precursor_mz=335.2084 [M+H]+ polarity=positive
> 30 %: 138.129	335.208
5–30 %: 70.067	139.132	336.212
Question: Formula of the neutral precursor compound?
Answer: C17H26N4O3
Question: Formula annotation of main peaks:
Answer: 138.129 C9H16N+, 70.067 C4H8N+
Question: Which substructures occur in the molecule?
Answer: amide, tertiary amine, pyrrolidine
Question: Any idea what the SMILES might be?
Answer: Cc1noc(COC2CN(C(=O)C3CCCN3C3CCCC3)C2)n1
Question: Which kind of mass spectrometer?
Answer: Bruker timsTOF Pro 2
Question: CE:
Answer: stepped 20/40/60 eV
Question: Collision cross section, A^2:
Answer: 184.3
